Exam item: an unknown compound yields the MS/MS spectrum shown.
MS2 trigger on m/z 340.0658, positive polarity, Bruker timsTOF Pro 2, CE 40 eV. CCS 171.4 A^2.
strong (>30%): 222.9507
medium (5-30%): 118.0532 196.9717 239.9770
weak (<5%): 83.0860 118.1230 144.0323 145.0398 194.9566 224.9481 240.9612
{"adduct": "[M+H]+", "formula": "C14H18BrN3O2", "smiles": "CCCC(C)(CO)NC(=O)c1c[nH]c2ncc(Br)cc12"}
